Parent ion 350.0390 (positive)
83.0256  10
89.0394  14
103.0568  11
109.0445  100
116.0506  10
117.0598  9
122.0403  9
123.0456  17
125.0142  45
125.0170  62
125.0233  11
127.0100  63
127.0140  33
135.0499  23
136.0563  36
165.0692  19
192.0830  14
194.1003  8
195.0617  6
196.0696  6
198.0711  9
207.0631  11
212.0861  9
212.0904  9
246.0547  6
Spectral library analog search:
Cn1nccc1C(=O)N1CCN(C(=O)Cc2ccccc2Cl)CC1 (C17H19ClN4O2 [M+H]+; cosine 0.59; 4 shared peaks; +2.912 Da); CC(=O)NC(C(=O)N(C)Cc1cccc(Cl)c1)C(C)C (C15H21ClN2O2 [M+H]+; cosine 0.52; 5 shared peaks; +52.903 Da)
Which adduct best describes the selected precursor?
[M+Na]+
Predicted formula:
C15H15ClFNO2S
Which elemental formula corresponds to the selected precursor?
C15H15ClFNNaO2S+
Compute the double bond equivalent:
8
In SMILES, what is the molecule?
CS(=O)(=O)Cc1cc(F)ccc1NCc1ccccc1Cl
MS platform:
Bruker timsTOF Pro 2
Energy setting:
60 eV
Collision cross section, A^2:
172.8
